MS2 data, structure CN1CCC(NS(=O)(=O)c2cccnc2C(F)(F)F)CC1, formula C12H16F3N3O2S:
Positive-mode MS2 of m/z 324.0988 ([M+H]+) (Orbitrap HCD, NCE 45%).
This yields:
>30%	70.0649 [C4H8N+], 98.0962 [C6H12N+]
5-30%	44.0494 [C2H6N+], 55.0541 [C4H7+]
<5%	42.0338 [C2H4N+], 56.0493 [C3H6N+], 58.0650 [C3H8N+], 68.0492 [C4H6N+], 69.0571 [C4H7N+], 69.0696 [C5H9+], 71.0727 [C4H9N+], 82.0649 [C5H8N+], 85.0758 [C4H9N2+], 96.0806 [C6H10N+], 97.0884 [C6H11N+], 324.0993 [C12H17F3N3O2S+]
